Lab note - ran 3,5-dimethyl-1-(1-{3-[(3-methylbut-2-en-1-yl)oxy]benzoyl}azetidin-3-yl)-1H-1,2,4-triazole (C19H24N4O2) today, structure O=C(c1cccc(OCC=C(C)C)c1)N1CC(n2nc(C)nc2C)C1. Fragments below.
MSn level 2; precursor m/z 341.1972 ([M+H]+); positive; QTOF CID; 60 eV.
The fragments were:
65.0393(7) 92.0261(4) 93.0340(100) 98.0717(5) 120.0447(3) 121.0287(80) 124.0876(3)
